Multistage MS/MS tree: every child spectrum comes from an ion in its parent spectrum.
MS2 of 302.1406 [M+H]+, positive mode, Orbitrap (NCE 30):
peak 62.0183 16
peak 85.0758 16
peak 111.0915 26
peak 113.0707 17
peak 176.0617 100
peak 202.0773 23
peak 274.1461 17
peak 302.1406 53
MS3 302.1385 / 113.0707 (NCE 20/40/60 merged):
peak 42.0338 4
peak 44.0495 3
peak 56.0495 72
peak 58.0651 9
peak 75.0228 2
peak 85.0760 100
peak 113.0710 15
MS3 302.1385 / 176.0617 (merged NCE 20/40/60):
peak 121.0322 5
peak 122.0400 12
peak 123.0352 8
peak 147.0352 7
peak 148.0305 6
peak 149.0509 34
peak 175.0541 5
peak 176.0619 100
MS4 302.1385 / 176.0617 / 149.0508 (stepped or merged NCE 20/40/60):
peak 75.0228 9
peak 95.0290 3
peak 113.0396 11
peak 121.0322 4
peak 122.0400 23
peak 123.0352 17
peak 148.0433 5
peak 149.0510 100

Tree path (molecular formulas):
C15H17FN5O+, minus C10H8FN3 gives C5H9N2O+
C15H17FN5O+, minus C6H10N2O gives C9H7FN3+, minus CHN gives C8H6FN2+
{"formula": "C15H16FN5O", "smiles": "O=C1CN(C2CN(c3ncnc4ccc(F)cc34)C2)CCN1"}
